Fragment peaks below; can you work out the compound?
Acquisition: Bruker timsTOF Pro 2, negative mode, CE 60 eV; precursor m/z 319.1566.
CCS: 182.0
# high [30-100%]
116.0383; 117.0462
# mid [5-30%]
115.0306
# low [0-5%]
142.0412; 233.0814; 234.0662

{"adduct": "[M-H]-", "formula": "C19H20N4O", "smiles": "O=C(Nc1ccccc1N1CCCCC1)c1ccc2[nH]cnc2c1"}
